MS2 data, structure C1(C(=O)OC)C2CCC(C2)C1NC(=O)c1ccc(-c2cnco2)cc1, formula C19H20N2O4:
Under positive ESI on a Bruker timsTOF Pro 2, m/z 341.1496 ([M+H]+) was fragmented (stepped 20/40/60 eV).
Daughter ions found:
strong (>30%): 121.065 [C8H9O+] 172.040 [C10H6NO2+] 309.124 [C18H17N2O3+]
medium (5-30%): 89.039 [C7H5+] 93.034 [C6H5O+] 116.050 [C8H6N+] 144.045 [C9H6NO+] 341.149 [C19H21N2O4+]
Ion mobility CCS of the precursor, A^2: 184.7
